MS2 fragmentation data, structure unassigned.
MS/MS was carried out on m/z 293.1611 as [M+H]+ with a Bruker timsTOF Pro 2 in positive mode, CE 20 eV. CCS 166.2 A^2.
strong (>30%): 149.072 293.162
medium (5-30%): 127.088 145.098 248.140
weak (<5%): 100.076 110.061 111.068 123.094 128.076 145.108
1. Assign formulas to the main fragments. 248.140 C13H18N3O2+, 149.072 C8H9N2O+, 145.098 C6H13N2O2+, 127.088 C6H11N2O+
2. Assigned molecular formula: C14H20N4O3
3. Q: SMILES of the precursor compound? NC(=O)C1(O)CCCN(C(=O)c2[nH]nc3c2CCCC3)C1
